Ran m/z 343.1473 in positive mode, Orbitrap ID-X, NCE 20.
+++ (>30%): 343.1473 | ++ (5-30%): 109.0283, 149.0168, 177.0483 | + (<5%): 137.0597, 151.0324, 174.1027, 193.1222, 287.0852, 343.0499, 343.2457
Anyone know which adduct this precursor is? [M+H]+
Identify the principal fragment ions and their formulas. 177.0483 C9H9N2S+; 149.0168 C7H5N2S+; 109.0283 C6H5O2+
What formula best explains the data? C19H22N2O2S
DBE: 10
Functional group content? thioether, benzene ring, imidazole
What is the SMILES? c1(SCCOc2ccc(OC(C)CC)cc2)nc2ccccc2[nH]1
